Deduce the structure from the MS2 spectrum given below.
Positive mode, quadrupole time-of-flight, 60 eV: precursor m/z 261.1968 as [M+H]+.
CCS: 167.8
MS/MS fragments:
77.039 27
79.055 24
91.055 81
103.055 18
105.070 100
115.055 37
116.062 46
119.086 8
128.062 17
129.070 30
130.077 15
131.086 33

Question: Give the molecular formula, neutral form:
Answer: C16H24N2O
Question: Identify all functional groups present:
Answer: amide; primary amine; benzene ring; pyrrolidine
Question: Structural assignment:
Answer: CCC1C(c2ccc(C)cc2)CCN1C(=O)CCN
